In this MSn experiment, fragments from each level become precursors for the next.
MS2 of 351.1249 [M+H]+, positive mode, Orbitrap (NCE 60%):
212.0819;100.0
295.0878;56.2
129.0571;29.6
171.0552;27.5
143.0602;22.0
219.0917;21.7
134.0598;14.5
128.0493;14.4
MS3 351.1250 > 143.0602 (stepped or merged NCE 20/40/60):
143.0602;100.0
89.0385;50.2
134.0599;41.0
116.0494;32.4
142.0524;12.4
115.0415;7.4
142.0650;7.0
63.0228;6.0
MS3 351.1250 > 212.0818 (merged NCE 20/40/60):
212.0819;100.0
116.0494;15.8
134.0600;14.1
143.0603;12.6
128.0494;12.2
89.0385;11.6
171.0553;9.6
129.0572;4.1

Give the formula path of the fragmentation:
C19H16FN4O2+ -(C10H9FN2O2)-> C9H7N2+
C19H16FN4O2+ -(C7H6FNO)-> C12H10N3O+
FORMULA	C19H15FN4O2
SMILES	Cc1nnc(-c2ccc3ccn(CC(=O)Nc4ccccc4F)c3c2)o1
